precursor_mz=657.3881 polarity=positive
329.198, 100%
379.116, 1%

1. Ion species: [2M+H]+
2. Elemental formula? C18H24N4O2
3. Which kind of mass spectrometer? Bruker timsTOF Pro 2
4. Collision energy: 20 eV
5. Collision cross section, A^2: 255.4
